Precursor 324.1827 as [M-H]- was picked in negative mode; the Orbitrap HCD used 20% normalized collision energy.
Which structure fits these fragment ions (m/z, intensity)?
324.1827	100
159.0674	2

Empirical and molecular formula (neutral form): C18H23N5O. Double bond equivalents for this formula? 10. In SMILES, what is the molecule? O=C(CC1CNC2CCCCC12)Nc1cncc(-c2ccn[nH]2)c1.
